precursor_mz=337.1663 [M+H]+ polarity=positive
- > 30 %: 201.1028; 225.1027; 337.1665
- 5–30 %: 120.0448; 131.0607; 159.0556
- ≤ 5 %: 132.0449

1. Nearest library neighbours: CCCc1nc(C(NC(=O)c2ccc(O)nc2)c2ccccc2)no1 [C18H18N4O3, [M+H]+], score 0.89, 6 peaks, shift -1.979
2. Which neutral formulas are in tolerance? C19H20N4O2 (+1.2 ppm), C14H23F3N4S (-1.6 ppm), C15H25FO7 (+1.8 ppm), C19H28OS2 (+2.6 ppm), C18H24O6 (+5.2 ppm); 45 CHNOPSFCl formulas within 10 ppm
3. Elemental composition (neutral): C19H20N4O2
4. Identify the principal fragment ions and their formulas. 225.1027 C14H13N2O+; 201.1028 C12H13N2O+; 159.0556 C9H7N2O+; 131.0607 C8H7N2+; 120.0448 C7H6NO+
5. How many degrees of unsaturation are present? 12
6. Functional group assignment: amide, benzene ring, pyridine
7. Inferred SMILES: CCCc1nc(C(NC(=O)c2ccc(C)nc2)c2ccccc2)no1
8. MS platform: Bruker timsTOF Pro 2
9. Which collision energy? 20 eV
10. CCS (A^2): 195.0
